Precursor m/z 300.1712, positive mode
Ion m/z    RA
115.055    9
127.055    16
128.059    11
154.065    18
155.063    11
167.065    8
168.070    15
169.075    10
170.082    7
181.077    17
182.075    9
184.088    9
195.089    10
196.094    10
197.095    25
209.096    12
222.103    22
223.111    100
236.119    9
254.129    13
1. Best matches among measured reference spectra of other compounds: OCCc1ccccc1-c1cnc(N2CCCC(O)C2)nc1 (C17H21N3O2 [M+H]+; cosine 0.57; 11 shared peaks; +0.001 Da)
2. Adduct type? [M+H]+
3. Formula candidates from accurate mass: C17H21N3O2 (+1.8 ppm), C16H26ClNO2 (-4.3 ppm), C13H27ClFNO3 (-8.1 ppm), C11H26ClN3O4 (+9.2 ppm), C14H25N3O2S (-9.4 ppm); 23 CHNOPSFCl formulas within 10 ppm
4. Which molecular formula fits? C17H21N3O2
5. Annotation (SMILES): OCCc1cccc(-c2cnc(N3CCCC(O)C3)nc2)c1
6. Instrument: Bruker timsTOF Pro 2
7. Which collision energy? 60 eV
8. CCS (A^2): 178.3
